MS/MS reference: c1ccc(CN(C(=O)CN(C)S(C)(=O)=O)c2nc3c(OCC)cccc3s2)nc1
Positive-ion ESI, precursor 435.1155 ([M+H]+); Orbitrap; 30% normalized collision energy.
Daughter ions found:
<pre>
119.0602 <2>;
122.0269 <16>;
261.1232 <3>;
264.0799 <2>;
269.0741 <15>;
286.1008 <100>;
296.0851 <2>;
298.1008 <16>;
326.0954 <3>;
339.1499 <2>;
355.1216 <2>;
435.1144 <2>
</pre>
